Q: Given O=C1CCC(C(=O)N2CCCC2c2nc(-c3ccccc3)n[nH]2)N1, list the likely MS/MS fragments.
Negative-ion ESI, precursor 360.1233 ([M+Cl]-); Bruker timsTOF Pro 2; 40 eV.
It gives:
109.041 7 C5H5N2O-
127.051 55 C5H7N2O2-
184.087 100 C11H10N3-
196.089 26
213.116 48
241.114 4
324.147 35 C17H18N5O2-
